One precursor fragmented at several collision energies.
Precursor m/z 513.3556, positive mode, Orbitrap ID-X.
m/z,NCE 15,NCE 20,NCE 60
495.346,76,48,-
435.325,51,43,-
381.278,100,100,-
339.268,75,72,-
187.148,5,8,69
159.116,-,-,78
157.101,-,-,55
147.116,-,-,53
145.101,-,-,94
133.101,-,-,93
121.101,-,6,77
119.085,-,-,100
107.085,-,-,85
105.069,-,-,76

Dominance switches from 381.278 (C26H37O2+) to 119.085 (C9H11+) across the collision energy range.
adduct: [M+H-H2O]+
formula: C32H50O6
class: Lipids and lipid-like molecules / Prenol lipids
name: Alisol F 24-acetate
smiles: CC(=O)OC(C1CC(C)C2=C3CC(O)C4C5(C)CCC(=O)C(C)(C)C5CCC4(C)C3(C)CC2O1)C(C)(C)O
reported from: Phellodendron amurense
